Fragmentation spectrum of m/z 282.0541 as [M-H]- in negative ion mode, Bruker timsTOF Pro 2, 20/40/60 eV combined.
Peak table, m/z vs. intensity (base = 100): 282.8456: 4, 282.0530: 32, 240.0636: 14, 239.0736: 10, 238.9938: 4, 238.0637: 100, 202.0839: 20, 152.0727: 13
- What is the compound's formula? C13H14ClNO4
- What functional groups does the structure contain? carboxylic acid, amide, benzene ring, aryl chloride
- Give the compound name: 2-chloro-5-(oxane-2-amido)benzoic acid
- What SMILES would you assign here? O=C(O)c1cc(NC(=O)C2CCCCO2)ccc1Cl
